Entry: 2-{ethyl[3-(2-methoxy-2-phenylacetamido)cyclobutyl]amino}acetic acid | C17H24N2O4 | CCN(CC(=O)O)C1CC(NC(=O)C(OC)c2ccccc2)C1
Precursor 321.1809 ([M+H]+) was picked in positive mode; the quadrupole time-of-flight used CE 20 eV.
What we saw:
- Tall [>30%]: 321.181 [C17H25N2O4+] 218.118 [C13H16NO2+] 121.065 [C8H9O+]
- Medium [5-30%]: 289.154 [C16H21N2O3+] 275.175 [C16H23N2O2+] 261.160 [C15H21N2O2+] 186.091 [C12H12NO+] 158.097 [C11H12N+] 156.103 [C8H14NO2+] 143.086 130.087 [C6H12NO2+]
- Short [<5%]: 160.076 [C10H10NO+] 128.071 [C6H10NO2+]
Collision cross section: 175.5
